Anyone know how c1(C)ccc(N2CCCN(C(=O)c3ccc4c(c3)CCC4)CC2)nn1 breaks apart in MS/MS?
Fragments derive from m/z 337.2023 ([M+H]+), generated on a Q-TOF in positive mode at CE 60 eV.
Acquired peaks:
mz_values = [145.0652,117.0702,115.0545,91.0545];
intensity_values = [77,100,84,35];
